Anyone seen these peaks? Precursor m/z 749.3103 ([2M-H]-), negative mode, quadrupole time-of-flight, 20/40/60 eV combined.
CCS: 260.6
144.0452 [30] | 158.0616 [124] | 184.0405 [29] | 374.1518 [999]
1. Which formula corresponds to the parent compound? C22H21N3O3
2. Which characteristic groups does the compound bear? amide, lactam, benzene ring, pyridine
3. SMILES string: n1(CC(=O)Nc2cccc(CN3CCCC3=O)c2)ccc(=O)c2ccccc21
